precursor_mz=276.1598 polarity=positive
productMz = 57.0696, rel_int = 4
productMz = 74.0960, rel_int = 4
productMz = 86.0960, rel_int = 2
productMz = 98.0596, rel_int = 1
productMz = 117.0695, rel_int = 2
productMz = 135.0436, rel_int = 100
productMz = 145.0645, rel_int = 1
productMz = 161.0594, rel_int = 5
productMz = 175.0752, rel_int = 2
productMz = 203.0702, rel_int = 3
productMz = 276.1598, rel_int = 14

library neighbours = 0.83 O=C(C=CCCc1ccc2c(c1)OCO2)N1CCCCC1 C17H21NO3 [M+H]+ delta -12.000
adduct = [M+H]+
neutral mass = 275.1521
formula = C16H21NO3
precursor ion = C16H22NO3+
diagnostic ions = 135.0436 = methylenedioxybenzyl or methoxybenzoyl; 57.0696 = butyl cation
groups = amide; benzene ring
name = 4,5-Dihydropiperlonguminine
smiles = CC(C)CNC(=O)C=CCCc1ccc2c(c1)OCO2
instrument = Orbitrap ID-X
collision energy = 30% (normalized)
